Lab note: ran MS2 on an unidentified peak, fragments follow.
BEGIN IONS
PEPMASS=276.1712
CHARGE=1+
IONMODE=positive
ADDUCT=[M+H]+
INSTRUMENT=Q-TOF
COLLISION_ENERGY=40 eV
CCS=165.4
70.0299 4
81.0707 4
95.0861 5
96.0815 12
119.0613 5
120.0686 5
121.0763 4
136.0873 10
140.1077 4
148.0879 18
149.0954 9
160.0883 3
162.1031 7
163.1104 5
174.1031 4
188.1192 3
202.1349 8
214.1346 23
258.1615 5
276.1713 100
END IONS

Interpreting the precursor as [M+H]+ gives M = 276.1712 - 1.0073, i.e. 275.1639 Da.
There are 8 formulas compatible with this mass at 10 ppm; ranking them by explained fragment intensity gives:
C15H21N3O2 +2.0 ppm, 100%
C8H18FN9O +7.6 ppm, 83%
C13H26NO3P -4.0 ppm, 77%
C14H26ClNO2 -4.7 ppm, 65%
Consensus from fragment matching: C15H21N3O2 (+2.0 ppm error, RDBE 7).
Sub-formulas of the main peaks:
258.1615 C15H20N3O+, loss of water (H2O)
214.1346 C13H16N3+, loss of C2H6O2
202.1349 C12H16N3+, loss of C3H6O2
162.1031 C9H12N3+, loss of C6H10O2
148.0879 C8H10N3+, loss of C7H12O2
136.0873 C7H10N3+, loss of C8H12O2
119.0613 C7H7N2+, loss of C8H15NO2
96.0815 C6H10N+, loss of C9H12N2O2
95.0861 C7H11+, loss of C8H11N3O2
Substructure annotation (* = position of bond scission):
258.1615 *C(=O)CCC1CCCN(c2ccnc(C3CC3)n2)C1
214.1346 *CC1CCCN(c2ccnc(C3CC3)n2)C1
202.1349 *C1CCCN(c2ccnc(C3CC3)n2)C1
136.0873 *N(*)c1ccnc(C2CC2)n1
Taken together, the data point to O=C(O)CCC1CCCN(c2ccnc(C3CC3)n2)C1 (C15H21N3O2).
